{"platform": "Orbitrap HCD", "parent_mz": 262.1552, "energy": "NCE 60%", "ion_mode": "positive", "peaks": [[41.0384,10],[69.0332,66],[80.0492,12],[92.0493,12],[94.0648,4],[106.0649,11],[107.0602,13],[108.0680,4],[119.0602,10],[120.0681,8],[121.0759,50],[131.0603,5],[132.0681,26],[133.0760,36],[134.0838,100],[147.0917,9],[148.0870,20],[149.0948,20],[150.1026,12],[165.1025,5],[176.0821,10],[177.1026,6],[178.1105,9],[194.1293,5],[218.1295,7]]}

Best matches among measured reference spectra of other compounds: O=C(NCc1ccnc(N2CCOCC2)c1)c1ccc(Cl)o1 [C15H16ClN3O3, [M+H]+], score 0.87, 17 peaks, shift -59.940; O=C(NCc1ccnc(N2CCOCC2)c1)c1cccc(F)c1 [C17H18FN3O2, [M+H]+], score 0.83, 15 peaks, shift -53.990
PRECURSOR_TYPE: [M+H]+
Monoisotopic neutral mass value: 261.1477
Formulas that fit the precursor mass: C14H19N3O2 (+0.8 ppm), C7H19N9S (-1.9 ppm), C11H20FN3O3 (-3.6 ppm), C9H20ClN7 (+4.0 ppm)
MolecularFormula: C14H19N3O2
SMILES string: O=C(NCc1ccnc(N2CCOCC2)c1)C1CC1
